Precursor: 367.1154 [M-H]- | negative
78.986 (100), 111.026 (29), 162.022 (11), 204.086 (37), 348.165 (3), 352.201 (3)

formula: C17H24N2O3S2
precursor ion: C17H23N2O3S2-
smiles: Cc1sc(-n2c(C)ccc2C)c(C(=O)NCCCS(C)(=O)=O)c1C
instrument: Bruker timsTOF Pro 2
collision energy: 40 eV
ccs: 183.8
